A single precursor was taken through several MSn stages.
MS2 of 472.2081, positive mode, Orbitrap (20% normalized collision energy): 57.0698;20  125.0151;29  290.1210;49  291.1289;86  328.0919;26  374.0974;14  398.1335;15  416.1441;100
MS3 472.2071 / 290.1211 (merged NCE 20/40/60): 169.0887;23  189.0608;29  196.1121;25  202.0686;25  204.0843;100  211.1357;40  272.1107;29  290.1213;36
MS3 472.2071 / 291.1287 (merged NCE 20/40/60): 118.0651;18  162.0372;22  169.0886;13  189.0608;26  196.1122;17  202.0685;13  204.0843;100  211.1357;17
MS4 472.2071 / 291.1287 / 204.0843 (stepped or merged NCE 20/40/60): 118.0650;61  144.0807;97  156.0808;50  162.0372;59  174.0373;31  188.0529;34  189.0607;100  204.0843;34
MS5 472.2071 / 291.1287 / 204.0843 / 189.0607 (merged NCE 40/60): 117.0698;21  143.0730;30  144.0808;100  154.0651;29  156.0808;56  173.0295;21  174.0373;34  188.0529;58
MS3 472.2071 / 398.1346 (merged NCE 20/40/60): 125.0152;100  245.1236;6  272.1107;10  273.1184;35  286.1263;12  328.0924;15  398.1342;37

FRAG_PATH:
C27H35ClNO2S+, minus C11H15Cl gives C16H20NO2S+
C27H35ClNO2S+, minus C11H14Cl gives C16H21NO2S+
C27H35ClNO2S+, minus C4H10O gives C23H25ClNOS+
Adduct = [M+H]+
Formula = C27H34ClNO2S
Class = Indoles and derivatives / N-alkylindoles
Smiles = CC(C)c1ccc2c(c1)c(SC(C)(C)C)c(CC(C)(C)C(=O)O)n2Cc1ccc(Cl)cc1
